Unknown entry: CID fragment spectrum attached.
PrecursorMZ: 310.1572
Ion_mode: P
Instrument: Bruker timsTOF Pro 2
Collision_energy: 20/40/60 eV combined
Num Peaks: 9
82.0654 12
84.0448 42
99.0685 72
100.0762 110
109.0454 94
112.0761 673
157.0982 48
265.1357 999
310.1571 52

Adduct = [M+H]+
Formula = C15H20FN3O3
Smiles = CC1OCCN(CC(=O)NCc2ccc(F)cc2)C1C(N)=O
Name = (2R,3S)-4-({[(4-fluorophenyl)methyl]carbamoyl}methyl)-2-methylmorpholine-3-carboxamide
